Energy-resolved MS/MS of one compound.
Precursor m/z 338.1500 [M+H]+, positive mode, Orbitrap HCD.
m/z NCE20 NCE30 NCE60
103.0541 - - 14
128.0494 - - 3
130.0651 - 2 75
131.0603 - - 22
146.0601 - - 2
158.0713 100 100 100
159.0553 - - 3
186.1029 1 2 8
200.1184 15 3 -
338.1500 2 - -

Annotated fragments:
200.1184 C12H14N3+; 158.0713 C9H8N3+
Give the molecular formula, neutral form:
C19H19N3O3
Is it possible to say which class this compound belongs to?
Organooxygen compounds / Carbonyl compounds
Elucidated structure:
CC(C)n1nccc1-c1ncccc1COc1cccc(O)c1C=O
Annotated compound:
Voxelotor
